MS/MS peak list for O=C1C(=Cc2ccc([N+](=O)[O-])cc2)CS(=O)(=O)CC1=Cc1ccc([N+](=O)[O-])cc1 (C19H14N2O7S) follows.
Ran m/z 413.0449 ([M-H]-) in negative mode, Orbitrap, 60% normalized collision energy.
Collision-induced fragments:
45.9930;100.0% [NO2-] 117.0343;14.6% [C8H5O-] 122.0246;29.2% [C6H4NO2-] 130.0422;9.2% [C9H6O-] 145.0294;21.0% [C9H5O2-] 148.0404;8.7% [C8H6NO2-] 160.0404;35.8% [C9H6NO2-] 272.0838;6.9% 290.0826;7.5% [C18H12NO3-] 305.0571;6.5% [C17H9N2O4-] 318.0771;14.4% [C19H12NO4-] 333.0520;12.4% [C18H9N2O5-]
